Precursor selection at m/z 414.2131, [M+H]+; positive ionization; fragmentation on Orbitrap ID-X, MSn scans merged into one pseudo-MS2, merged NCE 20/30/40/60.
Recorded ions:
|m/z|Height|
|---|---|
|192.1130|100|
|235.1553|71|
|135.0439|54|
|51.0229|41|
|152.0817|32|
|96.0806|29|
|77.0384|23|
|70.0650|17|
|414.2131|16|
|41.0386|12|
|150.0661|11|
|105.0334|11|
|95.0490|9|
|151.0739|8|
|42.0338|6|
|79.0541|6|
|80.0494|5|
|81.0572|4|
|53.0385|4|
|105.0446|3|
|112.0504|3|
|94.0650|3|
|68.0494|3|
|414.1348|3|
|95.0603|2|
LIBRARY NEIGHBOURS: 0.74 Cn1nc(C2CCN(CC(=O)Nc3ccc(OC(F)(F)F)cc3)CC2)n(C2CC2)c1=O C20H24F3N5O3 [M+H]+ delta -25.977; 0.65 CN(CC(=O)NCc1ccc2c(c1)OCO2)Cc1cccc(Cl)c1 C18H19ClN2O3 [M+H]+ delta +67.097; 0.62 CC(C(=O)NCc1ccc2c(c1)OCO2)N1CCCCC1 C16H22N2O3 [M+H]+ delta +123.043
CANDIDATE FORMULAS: C13H28F5N5O4 (-0.8 ppm), C21H27N5O4 (-1.2 ppm), C15H28N9O3P (+1.3 ppm), C22H23N9 (-4.4 ppm); 40 CHNOPSFCl formulas within 5 ppm
FORMULA: C21H27N5O4
FRAGMENTS: 235.1553 C12H19N4O+, 192.1130 C10H14N3O+, 152.0817 C7H10N3O+, 135.0439 C8H7O2+, 96.0806 C6H10N+, 77.0384 C6H5+, 70.0650 C4H8N+, 51.0229 C4H3+
DIAGNOSTIC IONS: 135.0439 = methylenedioxybenzyl or methoxybenzoyl, 77.0384 = phenyl
SMILES: Cn1nc(C2CCN(CC(=O)NCc3ccc4c(c3)OCO4)CC2)n(C2CC2)c1=O
